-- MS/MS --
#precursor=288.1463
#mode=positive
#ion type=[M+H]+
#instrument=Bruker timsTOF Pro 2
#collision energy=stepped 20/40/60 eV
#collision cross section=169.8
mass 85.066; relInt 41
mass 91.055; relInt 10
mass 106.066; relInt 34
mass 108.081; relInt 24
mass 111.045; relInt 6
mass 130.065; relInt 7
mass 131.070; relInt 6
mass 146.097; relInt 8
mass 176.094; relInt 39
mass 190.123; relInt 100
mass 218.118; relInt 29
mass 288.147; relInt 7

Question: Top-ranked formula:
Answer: C14H17N5O2
Question: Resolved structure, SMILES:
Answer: n1n[nH]nc1Cc1cccc(NC(=O)C2CCCCO2)c1
